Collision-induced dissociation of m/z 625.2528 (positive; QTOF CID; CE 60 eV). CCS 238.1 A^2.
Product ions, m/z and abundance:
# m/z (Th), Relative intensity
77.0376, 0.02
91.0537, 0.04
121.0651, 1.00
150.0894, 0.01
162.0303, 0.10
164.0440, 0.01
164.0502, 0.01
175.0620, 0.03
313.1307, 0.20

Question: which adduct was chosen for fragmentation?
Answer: [2M+H]+
Question: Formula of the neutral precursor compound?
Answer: C16H16N4O3
Question: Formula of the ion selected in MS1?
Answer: C32H33N8O6+
Question: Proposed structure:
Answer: COc1cccc(CN(C)C(=O)c2cnc3[nH]c(=O)[nH]c3c2)c1
